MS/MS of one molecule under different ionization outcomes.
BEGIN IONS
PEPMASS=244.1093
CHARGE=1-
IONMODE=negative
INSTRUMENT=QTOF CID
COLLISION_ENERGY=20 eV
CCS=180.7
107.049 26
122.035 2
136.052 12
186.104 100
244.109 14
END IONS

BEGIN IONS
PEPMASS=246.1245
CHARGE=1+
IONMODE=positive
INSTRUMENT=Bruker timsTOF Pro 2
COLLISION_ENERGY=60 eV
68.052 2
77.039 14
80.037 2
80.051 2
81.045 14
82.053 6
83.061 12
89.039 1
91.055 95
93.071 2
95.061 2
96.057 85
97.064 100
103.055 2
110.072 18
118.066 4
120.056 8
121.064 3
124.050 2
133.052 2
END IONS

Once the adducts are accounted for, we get 245.1166 from 244.1093 as [M-H]-; 245.1172 from 246.1245 as [M+H]+.
Elemental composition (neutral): C13H15N3O2
Peak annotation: from the [M-H]- precursor, 186.104 C11H12N3-; 136.052 C6H6N3O-; 107.049 C7H7O-
Propose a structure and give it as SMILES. c1(C)cccc(OCC(=O)Nc2cc(C)n[nH]2)c1
